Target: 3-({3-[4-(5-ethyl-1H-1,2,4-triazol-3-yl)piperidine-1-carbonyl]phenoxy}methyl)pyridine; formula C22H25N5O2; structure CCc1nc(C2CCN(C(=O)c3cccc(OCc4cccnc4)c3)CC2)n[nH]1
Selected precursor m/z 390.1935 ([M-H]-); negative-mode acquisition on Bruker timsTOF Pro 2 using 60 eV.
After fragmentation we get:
92.026 76 C4H2N3-
107.048 89 C7H7O-
122.074 865 C6H8N3-
149.082 142 C7H9N4-
150.105 92 C8H12N3-
160.042 348 C9H6NO2-
177.115 999 C9H13N4-
297.136 410 C16H17N4O2-
CCS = 195.0
